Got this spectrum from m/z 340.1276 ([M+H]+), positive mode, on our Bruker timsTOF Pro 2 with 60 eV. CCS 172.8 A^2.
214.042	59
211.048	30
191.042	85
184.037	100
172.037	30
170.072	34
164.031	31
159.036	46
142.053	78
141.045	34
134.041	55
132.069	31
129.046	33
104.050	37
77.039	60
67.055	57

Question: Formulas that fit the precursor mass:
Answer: C16H16F3N3O2 (+2.5 ppm), C11H17ClF3N7 (+5.1 ppm), C19H15F2N3O (+5.9 ppm), C14H15F6N3 (+9.8 ppm); 64 CHNOPSFCl formulas within 10 ppm
Question: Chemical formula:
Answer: C16H16F3N3O2
Question: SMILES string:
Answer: c1(C(F)(F)F)c(NC(=O)C2CCCOC2)cnn1-c1ccccc1
Question: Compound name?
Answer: N-[1-phenyl-5-(trifluoromethyl)-1H-pyrazol-4-yl]oxane-3-carboxamide
